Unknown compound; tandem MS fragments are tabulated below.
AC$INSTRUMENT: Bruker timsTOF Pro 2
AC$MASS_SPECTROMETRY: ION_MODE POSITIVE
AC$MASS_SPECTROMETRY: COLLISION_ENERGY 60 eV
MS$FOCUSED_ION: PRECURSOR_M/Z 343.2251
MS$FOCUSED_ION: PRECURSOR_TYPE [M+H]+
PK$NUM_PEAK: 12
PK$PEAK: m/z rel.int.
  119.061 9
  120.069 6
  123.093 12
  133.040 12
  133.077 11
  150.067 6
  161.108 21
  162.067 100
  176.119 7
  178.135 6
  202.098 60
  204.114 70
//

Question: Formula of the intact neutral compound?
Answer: C18H26N6O
Question: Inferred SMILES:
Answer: Cc1c(C(C)NC(=O)NCc2ccc(N3CCCC3)nc2)cnn1C
